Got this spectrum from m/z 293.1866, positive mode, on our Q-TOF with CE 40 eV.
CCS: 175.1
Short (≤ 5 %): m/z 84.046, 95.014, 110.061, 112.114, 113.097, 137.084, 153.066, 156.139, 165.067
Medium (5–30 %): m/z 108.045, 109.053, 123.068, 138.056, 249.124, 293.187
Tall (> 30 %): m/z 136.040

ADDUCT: [M+H]+
FORMULA: C16H24N2O3
SMILES: CCCC1(COC)CCCN1C(=O)c1ccc(=O)n(C)c1
